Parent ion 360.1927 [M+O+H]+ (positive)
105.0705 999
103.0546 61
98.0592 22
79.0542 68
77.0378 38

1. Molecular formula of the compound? C19H25N3O3
2. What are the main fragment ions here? 105.0705 C8H9+, 103.0546 C8H7+, 79.0542 C6H7+
3. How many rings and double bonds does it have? 9
4. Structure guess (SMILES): COCc1nocc1C(=O)NC1CCN(Cc2cccc(C)c2)CC1
5. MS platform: Bruker timsTOF Pro 2
6. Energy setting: 40 eV
7. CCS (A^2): 189.4
